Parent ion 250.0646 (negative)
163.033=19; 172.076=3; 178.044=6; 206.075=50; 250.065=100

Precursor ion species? [M-H]-
Anyone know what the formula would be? C11H13N3O2S
Which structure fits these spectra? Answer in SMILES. O=C(O)C(C)Nc1ncnc2sc(C)c(C)c12
Which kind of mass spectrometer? Orbitrap ID-X
Which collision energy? NCE 20%
